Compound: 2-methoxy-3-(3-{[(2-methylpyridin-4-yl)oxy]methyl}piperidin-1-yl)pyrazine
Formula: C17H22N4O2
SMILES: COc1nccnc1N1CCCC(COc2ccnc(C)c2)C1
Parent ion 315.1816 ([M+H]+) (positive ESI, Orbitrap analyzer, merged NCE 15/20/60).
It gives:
111.0552; 6 / 122.0712; 9 / 138.0662; 3 /
152.0818; 62 / 206.1288; 100
